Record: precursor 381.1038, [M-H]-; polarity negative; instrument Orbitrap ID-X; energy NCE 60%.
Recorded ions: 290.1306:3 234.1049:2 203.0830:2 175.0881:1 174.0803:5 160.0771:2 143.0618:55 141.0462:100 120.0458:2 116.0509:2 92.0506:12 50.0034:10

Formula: C19H18N4O3S. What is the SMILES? O=C1CCCc2cc(NS(=O)(=O)c3cnn(-c4ccccc4)c3)ccc2N1.
